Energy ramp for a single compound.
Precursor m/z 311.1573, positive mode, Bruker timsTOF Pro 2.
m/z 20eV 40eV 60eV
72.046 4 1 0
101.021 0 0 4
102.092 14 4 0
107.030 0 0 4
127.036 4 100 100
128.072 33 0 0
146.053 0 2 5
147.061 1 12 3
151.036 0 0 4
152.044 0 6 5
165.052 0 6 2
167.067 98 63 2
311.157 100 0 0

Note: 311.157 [C16H21F2N2O2+] is the top peak at low CE, replaced by 127.036 [C7H5F2+] once the energy is high.
What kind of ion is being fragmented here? [M+H]+
Which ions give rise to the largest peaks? 167.067 C10H9F2+, 128.072 C6H10NO2+, 127.036 C7H5F2+, 102.092 C5H12NO+
What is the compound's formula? C16H20F2N2O2
Elucidated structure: CC1COCCN1C(=O)NC(c1cc(F)ccc1F)C1CC1
